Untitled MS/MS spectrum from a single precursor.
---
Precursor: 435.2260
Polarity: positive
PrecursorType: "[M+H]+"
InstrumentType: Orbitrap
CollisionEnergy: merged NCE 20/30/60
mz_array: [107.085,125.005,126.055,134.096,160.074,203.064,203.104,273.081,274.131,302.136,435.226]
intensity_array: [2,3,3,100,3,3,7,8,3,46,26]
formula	C22H26N8O2
smiles	Cc1ccc(N2CC(C(=O)N3CCN(c4ncnc5c4nnn5C)CC3)CC2=O)cc1C
